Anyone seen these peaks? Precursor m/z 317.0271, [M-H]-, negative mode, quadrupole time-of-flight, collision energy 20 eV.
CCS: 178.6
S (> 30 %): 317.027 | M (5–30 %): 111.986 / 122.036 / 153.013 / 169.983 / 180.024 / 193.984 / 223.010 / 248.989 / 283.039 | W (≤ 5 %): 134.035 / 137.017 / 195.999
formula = C14H11ClN4OS
smiles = c1(-c2ncc(CNC(=O)c3cc[nH]n3)s2)ccc(Cl)cc1
